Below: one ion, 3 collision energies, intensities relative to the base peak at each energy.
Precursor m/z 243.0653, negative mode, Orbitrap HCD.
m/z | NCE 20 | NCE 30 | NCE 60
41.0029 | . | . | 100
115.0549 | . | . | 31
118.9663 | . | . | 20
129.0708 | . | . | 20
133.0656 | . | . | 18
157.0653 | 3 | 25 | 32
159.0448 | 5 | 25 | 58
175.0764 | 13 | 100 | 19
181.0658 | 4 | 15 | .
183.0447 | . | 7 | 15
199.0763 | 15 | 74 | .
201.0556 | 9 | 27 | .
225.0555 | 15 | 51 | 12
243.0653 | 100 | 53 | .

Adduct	[M-H]-
Fragments	225.0555 C14H9O3-, 199.0763 C13H11O2-, 181.0658 C13H9O-
Formula	C14H12O4
Smiles	Oc1cc(O)cc(C=Cc2ccc(O)cc2O)c1
Name	Oxyresveratrol
